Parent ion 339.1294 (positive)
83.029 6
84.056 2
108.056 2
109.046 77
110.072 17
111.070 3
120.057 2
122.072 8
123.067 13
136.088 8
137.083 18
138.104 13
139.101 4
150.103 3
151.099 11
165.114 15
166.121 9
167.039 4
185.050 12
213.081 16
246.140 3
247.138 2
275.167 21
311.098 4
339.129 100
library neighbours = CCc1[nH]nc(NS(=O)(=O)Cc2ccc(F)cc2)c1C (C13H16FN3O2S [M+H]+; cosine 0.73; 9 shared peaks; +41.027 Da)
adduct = [M+H]+
candidate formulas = C14H18N4O6 (-1.5 ppm), C15H19FN4O2S (+2.5 ppm), C17H17F3N2O2 (-6.2 ppm); 72 CHNOPSFCl formulas within 10 ppm
formula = C15H19FN4O2S
fragments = 213.081 C8H13N4OS+, 167.039 C6H7N4S+, 109.046 C7H6F+
diagnostic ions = 109.046 = fluorobenzyl
smiles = Cn1c(CNS(=O)(=O)Cc2ccc(F)cc2)nnc1C1CCC1
name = N-[(5-cyclobutyl-4-methyl-4H-1,2,4-triazol-3-yl)methyl]-1-(4-fluorophenyl)methanesulfonamide
instrument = Bruker timsTOF Pro 2
collision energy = stepped 20/40/60 eV
ccs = 176.6
